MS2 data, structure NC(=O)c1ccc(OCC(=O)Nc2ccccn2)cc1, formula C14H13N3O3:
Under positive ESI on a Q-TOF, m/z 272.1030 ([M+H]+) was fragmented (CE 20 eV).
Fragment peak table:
94.053 (65, C5H6N2+), 95.061 (24, C5H7N2+), 107.061 (86, C6H7N2+), 135.056 (999, C7H7N2O+), 138.056 (38, C7H8NO2+), 150.055 (27, C8H8NO2+), 161.024 (27, C9H5O3+), 254.093 (42, C14H12N3O2+), 255.081 (29), 272.104 (299, C14H14N3O3+)
